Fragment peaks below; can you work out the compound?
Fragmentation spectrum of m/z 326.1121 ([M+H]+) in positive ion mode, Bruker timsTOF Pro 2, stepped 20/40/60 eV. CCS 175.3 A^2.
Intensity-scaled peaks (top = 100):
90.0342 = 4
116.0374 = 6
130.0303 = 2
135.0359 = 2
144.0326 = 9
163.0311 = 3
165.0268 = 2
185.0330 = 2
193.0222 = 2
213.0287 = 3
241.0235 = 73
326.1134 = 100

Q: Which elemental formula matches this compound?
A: C15H14F3N3O2
Q: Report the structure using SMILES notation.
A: O=C(c1ccc(-c2noc(C(F)(F)F)n2)cc1)N1CCCCC1
